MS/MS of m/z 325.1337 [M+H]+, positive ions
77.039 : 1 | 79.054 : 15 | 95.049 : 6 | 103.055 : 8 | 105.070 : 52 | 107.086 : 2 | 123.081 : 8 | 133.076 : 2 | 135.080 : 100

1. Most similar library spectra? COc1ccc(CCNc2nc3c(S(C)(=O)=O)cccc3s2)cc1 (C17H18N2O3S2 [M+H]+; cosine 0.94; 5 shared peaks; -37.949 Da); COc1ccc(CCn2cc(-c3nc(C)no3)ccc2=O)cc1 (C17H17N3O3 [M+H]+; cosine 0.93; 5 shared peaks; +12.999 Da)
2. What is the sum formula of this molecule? C14H20N4O3S
3. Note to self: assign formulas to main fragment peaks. 105.070 C8H9+; 103.055 C8H7+; 79.054 C6H7+
4. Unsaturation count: 7
5. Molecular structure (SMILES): COc1ccc(C)cc1Cn1nnc(C(C)(C)S(C)(=O)=O)n1
6. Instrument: Orbitrap ID-X
7. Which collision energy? merged NCE 15/20/60
